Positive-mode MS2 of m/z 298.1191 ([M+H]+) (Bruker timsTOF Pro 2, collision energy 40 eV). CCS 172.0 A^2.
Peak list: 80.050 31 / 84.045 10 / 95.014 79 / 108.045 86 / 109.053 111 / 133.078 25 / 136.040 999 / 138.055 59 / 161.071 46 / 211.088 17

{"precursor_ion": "C16H16N3O3+", "formula": "C16H15N3O3", "groups": "amide; lactam; benzene ring; pyridine", "smiles": "CN1C(=O)CN(C(=O)c2ccc(=O)n(C)c2)c2ccccc21"}
